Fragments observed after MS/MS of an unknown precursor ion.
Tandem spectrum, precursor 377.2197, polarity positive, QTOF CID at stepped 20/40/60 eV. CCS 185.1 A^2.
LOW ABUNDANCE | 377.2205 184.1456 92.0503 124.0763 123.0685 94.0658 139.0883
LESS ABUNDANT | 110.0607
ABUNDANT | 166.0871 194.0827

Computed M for [M+H]+: 377.2197 - 1.0073 = 376.2124
Formula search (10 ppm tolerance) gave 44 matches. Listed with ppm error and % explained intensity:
C16H29FN4O5 +0.6 ppm, 100%
C12H28N10O2S +1.8 ppm, 100%
C19H28N4O4 +3.6 ppm, 100%
C24H28N2O2 -7.1 ppm, 100%
On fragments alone C19H28N4O4 and C24H28N2O2 are a draw. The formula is C19H28N4O4 (+3.6 ppm, RDBE 8).
Annotated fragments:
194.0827 C10H12NO3+, loss of C9H17N3O
184.1456 C9H18N3O+, loss of C10H11NO3
166.0871 C9H12NO2+, loss of C10H17N3O2
110.0607 C6H8NO+, loss of C13H21N3O3
92.0503 C6H6N+, loss of C13H23N3O4
Bond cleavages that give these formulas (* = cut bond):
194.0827 *C(=O)C(C)(O)Cn1ccc(C)cc1=O
184.1456 *N1CCC(N2CCCNC2=O)CC1
166.0871 *C(C)(O)Cn1ccc(C)cc1=O
110.0607 *n1ccc(C)cc1=O
In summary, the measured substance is Cc1ccn(CC(C)(O)C(=O)N2CCC(N3CCCNC3=O)CC2)c(=O)c1, of composition C19H28N4O4.
